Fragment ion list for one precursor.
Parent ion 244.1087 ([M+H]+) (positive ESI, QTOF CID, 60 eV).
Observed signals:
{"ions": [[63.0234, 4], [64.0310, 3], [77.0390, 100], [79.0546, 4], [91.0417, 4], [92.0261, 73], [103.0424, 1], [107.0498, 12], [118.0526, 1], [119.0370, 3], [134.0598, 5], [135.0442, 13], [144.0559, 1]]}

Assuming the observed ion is [M+H]+, M is 244.1087 - 1.0073 = 243.1014 Da.
formula_candidates=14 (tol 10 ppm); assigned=C13H13N3O2; error=+2.7 ppm; rdbe=9
Candidate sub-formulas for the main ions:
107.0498 C7H7O+, loss of C6H7N3O
92.0261 C4H2N3+, loss of C9H12O2
79.0546 C6H7+, loss of C7H7N3O2
77.0390 C6H5+, loss of C7H9N3O2; phenyl
64.0310 C5H4+, loss of C8H10N3O2
63.0234 C5H3+, loss of C8H11N3O2
Portions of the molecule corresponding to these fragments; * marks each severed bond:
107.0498 *c1ccc(OC)cc1
79.0546 *c1ccc(*)cc1
77.0390 *c1ccc(*)cc1
So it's CCNc1oc(-c2ccc(OC)cc2)nc1C#N, which fits C13H13N3O2.
